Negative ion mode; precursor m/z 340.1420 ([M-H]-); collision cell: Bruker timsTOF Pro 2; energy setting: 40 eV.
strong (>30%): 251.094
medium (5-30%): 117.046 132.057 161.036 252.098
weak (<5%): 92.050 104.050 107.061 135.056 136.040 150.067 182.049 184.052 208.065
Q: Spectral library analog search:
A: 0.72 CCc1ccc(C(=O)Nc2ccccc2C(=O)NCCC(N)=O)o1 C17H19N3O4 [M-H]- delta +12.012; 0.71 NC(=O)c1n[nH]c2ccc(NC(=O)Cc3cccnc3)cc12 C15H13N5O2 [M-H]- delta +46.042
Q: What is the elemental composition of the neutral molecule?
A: C17H19N5O3
Q: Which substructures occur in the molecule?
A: amide; benzene ring; pyrazole
Q: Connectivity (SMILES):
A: NC(=O)CCNC(=O)c1ccccc1NC(=O)c1cc(C2CC2)[nH]n1
Q: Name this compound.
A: N-{2-[(2-carbamoylethyl)carbamoyl]phenyl}-5-cyclopropyl-1H-pyrazole-3-carboxamide
